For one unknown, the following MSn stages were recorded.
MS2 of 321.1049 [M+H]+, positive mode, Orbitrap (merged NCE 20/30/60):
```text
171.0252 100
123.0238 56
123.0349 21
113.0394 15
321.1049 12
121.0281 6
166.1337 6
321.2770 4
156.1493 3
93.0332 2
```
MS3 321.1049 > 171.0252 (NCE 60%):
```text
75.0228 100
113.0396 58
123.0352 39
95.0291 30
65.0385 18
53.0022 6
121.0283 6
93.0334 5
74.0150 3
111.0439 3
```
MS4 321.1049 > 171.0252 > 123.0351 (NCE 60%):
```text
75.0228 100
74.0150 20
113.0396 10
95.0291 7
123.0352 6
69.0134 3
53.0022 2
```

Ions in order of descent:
C16H15F2N2O3+ -(C8H10N2O)-> C8H5F2O2+
FORMULA: C16H14F2N2O3
SMILES: CC1CN(C(=O)c2ccccc2OC(F)F)c2cccnc2O1
